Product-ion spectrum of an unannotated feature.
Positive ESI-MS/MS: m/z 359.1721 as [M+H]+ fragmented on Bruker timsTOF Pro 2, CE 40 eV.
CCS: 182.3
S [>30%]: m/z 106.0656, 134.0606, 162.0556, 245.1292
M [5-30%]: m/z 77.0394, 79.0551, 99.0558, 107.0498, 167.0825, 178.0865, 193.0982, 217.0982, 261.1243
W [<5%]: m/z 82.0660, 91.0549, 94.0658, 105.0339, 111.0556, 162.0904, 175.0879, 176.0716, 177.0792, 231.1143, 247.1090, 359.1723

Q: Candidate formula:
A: C18H22N4O4
Q: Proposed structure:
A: c1c(C(=O)N(C)C2COCC2Oc2cnn(C)c2)cc(=O)[nH]c1C1CC1
